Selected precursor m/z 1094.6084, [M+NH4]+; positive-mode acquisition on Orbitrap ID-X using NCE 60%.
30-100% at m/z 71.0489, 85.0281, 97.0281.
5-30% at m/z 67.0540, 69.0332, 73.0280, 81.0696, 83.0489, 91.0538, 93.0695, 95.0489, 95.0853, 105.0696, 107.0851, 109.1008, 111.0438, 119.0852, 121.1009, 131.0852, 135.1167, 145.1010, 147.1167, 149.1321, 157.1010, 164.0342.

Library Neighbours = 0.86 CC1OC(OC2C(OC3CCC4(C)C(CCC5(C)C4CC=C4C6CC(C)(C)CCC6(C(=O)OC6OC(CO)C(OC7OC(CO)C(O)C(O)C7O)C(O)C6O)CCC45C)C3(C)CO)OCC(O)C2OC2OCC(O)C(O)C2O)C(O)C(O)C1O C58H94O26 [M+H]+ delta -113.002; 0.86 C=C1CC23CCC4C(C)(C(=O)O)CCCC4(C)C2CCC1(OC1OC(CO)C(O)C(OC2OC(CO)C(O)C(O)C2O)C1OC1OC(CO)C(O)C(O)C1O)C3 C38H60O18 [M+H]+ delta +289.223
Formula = C53H88O22
Fragments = 111.0438 C6H7O2+, 97.0281 C5H5O2+, 85.0281 C4H5O2+, 83.0489 C5H7O+, 81.0696 C6H9+, 73.0280 C3H5O2+, 71.0489 C4H7O+, 69.0332 C4H5O+
Np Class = Terpenoids / Triterpenoids
Groups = alcohol; glycoside
Smiles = CC1OC(OC2C(OC3COC(OC4CCC5(C)C(CCC6(C)C5CCC57OCC8(CCC(C)(CO)CC85)C(O)CC67C)C4(C)C)C(OC4OC(CO)C(O)C(O)C4O)C3O)OC(CO)C(O)C2O)C(O)C(O)C1O
Name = ardisicrenoside A
Main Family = Primulaceae
